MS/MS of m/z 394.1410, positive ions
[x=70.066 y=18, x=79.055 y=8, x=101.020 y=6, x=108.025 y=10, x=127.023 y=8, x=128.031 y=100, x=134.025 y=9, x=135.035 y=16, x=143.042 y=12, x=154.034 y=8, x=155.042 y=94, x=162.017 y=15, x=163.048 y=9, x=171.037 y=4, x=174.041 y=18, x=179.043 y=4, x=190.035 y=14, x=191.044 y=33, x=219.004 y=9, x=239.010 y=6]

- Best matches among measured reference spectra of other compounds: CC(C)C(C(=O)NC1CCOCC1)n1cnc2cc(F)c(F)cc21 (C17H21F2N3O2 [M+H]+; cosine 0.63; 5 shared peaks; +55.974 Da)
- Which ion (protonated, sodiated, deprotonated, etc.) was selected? [M+H]+
- What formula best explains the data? C16H22F3N3O3S
- What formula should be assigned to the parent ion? C16H23F3N3O3S+
- What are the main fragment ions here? 239.010 C7H6F3N2O2S+; 219.004 C7H5F2N2O2S+; 163.048 C6H6F3N2+; 70.066 C4H8N+
- Count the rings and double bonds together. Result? 6
- Top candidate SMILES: O=S(=O)(c1cnc(NCCC2(O)CCC2)c(C(F)(F)F)c1)N1CCCC1
- Common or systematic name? 1-(2-{[5-(pyrrolidine-1-sulfonyl)-3-(trifluoromethyl)pyridin-2-yl]amino}ethyl)cyclobutan-1-ol
- Instrument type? Bruker timsTOF Pro 2
- CE: 60 eV
- Collision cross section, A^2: 191.2
